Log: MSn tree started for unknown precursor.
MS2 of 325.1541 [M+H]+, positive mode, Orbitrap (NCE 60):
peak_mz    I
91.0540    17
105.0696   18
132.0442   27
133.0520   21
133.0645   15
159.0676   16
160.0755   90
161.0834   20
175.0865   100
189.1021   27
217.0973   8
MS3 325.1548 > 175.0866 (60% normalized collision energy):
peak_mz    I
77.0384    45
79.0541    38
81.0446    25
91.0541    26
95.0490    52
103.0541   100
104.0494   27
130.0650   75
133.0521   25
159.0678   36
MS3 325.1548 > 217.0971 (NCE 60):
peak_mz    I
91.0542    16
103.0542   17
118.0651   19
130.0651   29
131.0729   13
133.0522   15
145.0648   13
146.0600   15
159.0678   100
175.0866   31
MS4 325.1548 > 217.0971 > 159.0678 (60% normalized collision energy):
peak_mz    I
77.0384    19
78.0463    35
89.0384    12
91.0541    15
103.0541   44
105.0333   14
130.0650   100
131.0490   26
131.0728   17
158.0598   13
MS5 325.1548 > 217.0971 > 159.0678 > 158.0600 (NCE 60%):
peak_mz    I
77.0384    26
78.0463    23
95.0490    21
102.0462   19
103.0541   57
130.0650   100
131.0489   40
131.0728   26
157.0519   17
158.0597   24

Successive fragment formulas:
C19H21N2O3+ -(C9H10O2)-> C10H11N2O+
C19H21N2O3+ -(C7H8O)-> C12H13N2O2+ -(C2H4NO)-> C10H9NO+ -(H)-> C10H8NO+
Question: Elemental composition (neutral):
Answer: C19H20N2O3
Question: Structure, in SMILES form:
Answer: Cc1ccc(OCC(=O)NN=C2CCOc3c(C)cccc32)cc1
